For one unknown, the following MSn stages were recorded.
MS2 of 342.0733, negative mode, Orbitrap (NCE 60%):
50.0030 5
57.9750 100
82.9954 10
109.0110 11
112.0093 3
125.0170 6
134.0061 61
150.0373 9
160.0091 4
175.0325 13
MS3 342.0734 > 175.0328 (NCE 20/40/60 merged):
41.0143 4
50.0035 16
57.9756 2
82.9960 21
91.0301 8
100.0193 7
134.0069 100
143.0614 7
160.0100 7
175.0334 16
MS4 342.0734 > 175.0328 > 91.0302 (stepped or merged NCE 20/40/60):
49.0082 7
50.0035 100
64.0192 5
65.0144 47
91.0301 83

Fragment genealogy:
C17H16N3OS2- -(C8H9NOS)-> C9H7N2S-
Q: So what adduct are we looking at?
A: [M-H]-
Q: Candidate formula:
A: C17H17N3OS2
Q: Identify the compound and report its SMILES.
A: CC1=C(C(=O)Nc2ccccc2C)C(c2cccs2)NC(=S)N1
